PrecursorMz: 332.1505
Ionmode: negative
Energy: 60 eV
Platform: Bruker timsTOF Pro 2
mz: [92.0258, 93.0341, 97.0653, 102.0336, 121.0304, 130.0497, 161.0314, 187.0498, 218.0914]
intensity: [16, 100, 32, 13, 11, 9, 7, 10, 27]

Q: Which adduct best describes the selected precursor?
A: [M-H]-
Q: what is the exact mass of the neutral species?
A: 333.1576
Q: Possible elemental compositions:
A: C18H23NO5 (+0.5 ppm), C11H20FN7O4 (+5.1 ppm), C16H20FN5O2 (-7.0 ppm), C10H24FN3O8 (+9.1 ppm); 39 CHNOPSFCl formulas within 10 ppm
Q: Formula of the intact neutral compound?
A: C18H23NO5
Q: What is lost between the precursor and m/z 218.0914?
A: C5H8NO2
Q: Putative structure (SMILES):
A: O=C(O)C1CN(C(=O)c2ccccc2OC2CCCCC2)CCO1
Q: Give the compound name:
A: 4-[2-(cyclohexyloxy)benzoyl]morpholine-2-carboxylic acid
